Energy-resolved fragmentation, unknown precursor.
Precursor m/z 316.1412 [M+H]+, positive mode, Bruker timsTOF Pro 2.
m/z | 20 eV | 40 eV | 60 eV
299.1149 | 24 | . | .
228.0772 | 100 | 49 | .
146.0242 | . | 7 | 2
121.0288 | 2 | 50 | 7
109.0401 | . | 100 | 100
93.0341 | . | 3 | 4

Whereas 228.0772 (C12H10N3O2+) is the most intense fragment under gentle conditions, 109.0401 (C5H5N2O+) prevails under harsh ones.
Q: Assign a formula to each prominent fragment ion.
299.1149 C15H15N4O3+, 228.0772 C12H10N3O2+, 109.0401 C5H5N2O+
Molecular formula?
C15H17N5O3
Deduced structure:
Cn1nccc1C(=O)Nc1ccc(C(=O)NCCC(N)=O)cc1
